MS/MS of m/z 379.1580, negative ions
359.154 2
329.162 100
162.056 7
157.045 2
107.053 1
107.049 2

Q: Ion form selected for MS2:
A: [M-H]-
Q: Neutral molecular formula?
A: C18H22F2N4O3
Q: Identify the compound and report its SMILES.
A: Cc1noc(C2CCN(C(=O)NCCc3ccccc3OC(F)F)CC2)n1
Q: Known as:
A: N-{2-[2-(difluoromethoxy)phenyl]ethyl}-4-(3-methyl-1,2,4-oxadiazol-5-yl)piperidine-1-carboxamide
Q: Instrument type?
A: Bruker timsTOF Pro 2
Q: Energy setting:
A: 20 eV
Q: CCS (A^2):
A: 186.0
